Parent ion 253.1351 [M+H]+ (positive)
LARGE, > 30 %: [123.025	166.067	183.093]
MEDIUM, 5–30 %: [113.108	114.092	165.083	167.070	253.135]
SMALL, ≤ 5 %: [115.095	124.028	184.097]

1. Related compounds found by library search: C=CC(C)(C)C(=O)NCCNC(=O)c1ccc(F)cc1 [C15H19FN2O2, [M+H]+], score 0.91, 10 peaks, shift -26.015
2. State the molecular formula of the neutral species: C13H17FN2O2
3. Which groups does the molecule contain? amide, benzene ring, aryl fluoride
4. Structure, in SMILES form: CC(C)C(=O)NCCNC(=O)c1ccc(F)cc1
5. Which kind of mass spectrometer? Bruker timsTOF Pro 2
6. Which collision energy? 20 eV
7. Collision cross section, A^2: 159.2
